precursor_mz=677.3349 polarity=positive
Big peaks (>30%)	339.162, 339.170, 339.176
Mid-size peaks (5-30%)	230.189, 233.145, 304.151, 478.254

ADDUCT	[2M+H]+
NEUTRAL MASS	338.1630
FORMULA	C20H22N2O3
INSTRUMENT	Bruker timsTOF Pro 2
COLLISION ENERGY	20 eV
CCS	276.7
